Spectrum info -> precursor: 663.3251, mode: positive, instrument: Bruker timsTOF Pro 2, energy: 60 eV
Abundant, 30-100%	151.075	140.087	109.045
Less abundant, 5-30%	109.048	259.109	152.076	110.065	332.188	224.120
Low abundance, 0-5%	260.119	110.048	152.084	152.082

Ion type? [2M+H]+
Molecular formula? C19H22FNO3
Output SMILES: COc1ccc(CCC(=O)N(C)Cc2ccccc2F)cc1OC
